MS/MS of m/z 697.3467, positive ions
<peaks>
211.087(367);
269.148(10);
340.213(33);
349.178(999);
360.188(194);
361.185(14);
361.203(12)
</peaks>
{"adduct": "[2M+H]+", "formula": "C19H20N6O", "fragments": "349.178 C19H21N6O+; 211.087 C13H11N2O+", "rdbe": "13", "name": "3-cyclopropyl-5-{3-methyl-5H,6H,7H,8H-[1,2,4]triazolo[4,3-a]pyrazine-7-carbonyl}-1-phenyl-1H-pyrazole", "smiles": "Cc1nnc2n1CCN(C(=O)c1cc(C3CC3)nn1-c1ccccc1)C2", "instrument": "Bruker timsTOF Pro 2", "collision_energy": "20/40/60 eV combined", "ccs": "257.3"}
